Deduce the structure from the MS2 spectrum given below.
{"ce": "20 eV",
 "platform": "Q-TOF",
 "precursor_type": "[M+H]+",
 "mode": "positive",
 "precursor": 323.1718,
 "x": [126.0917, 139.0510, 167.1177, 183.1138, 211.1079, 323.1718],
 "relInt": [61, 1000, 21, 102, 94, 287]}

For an [M+H]+ ion, the uncharged species has mass 323.1718 - 1.0073 = 322.1645 Da.
Neutral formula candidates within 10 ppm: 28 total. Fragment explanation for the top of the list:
C15H22N4O4 +1.3 ppm, 100%
C9H23N8O3P +4.5 ppm, 100%
C13H19FN8O -6.4 ppm, 100%
C13H21F3N4O2 +8.9 ppm, 100%
C11H18N10O2 +9.6 ppm, 100%
Tie-break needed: C15H22N4O4 = C11H18N10O2 on fragment coverage. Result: C15H22N4O4 (+1.3 ppm, RDBE 7).
Observed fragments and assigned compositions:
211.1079 C10H15N2O3+, loss of C5H8N2O
183.1138 C9H15N2O2+, loss of C6H8N2O2
139.0510 C6H7N2O2+, loss of C9H16N2O2
126.0917 C7H12NO+, loss of C8H11N3O3
Possible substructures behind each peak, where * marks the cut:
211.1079 *C(=O)N1CC2COCCC2(C(=O)NC)C1
183.1138 *N1CC2COCCC2(C(=O)NC)C1
139.0510 *C(=O)c1cnn(C)c1OC
126.0917 *N1CC2COCCC2(*)C1
The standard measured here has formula C15H22N4O4 and structure c1(C(=O)N2CC3COCCC3(C(=O)NC)C2)cnn(C)c1OC.
